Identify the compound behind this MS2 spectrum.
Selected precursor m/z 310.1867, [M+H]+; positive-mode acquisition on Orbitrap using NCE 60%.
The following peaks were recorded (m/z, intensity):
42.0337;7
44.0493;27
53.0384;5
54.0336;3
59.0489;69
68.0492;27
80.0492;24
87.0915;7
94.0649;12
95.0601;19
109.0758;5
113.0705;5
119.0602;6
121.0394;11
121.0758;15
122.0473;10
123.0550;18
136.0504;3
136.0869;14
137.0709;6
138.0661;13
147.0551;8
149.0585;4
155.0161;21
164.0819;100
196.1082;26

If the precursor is [M+H]+, then M = 310.1867 - 1.0073 = 309.1794 Da.
My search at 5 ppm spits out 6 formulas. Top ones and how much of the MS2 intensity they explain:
C9H24ClN9O +0.6 ppm, 41%
C12H25F2N5S -1.5 ppm, 35%
C14H23N5O3 -2.2 ppm, 95%
C14H26ClF2N3 +3.5 ppm, 28%
Fragments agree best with C14H23N5O3, which has 6 rings plus double bonds and a -2.2 ppm error.
What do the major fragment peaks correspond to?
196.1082 C9H14N3O2+, loss of C5H10N2O
164.0819 C8H10N3O+, loss of C6H14N2O2
68.0492 C4H6N+, loss of C10H18N4O3
59.0489 C3H7O+, loss of C11H17N5O2
44.0493 C2H6N+, loss of C12H18N4O3
Substructure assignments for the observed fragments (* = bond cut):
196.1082 *C(=O)Nc1c(C)nn(CCOC)c1C
164.0819 *CCn1nc(C)c(NC(*)=O)c1C
59.0489 *CCOC
All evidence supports C14H23N5O3 with the connectivity COCCn1nc(C)c(NC(=O)N2CCNC(=O)C2C)c1C.
